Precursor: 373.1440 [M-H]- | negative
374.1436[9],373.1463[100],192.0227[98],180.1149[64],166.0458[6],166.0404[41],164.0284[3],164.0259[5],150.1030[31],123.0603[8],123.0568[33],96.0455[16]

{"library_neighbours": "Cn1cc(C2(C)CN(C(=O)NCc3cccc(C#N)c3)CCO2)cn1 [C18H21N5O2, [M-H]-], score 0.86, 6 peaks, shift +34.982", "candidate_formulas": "C19H23ClN4O2 (+0.9 ppm), C16H29ClF2O3S (+5.0 ppm), C13H28Cl2N4O4 (+6.7 ppm), C9H27ClN10S2 (-10.0 ppm); 101 CHNOPSFCl formulas within 10 ppm", "formula": "C19H23ClN4O2", "fragments": "166.0458 C9H9ClN-; 123.0568 C6H7N2O-; 96.0455 C5H6NO-", "smiles": "c1(C2(C)CN(C(=O)NC3CC3c3ccc(Cl)cc3)CCO2)cnn(C)c1", "instrument": "Bruker timsTOF Pro 2", "collision_energy": "stepped 20/40/60 eV", "ccs": "192.5"}
